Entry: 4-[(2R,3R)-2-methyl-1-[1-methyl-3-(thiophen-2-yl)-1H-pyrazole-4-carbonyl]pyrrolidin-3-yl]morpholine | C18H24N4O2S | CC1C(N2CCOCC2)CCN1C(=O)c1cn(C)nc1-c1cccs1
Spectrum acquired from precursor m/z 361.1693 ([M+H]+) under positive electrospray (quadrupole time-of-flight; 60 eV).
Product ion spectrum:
minor, ≤ 5 %:
91.054 121.011 136.022 147.056
intermediate, 5–30 %:
122.006 150.001 163.034
dominant, > 30 %:
191.028
CCS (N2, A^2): 183.4
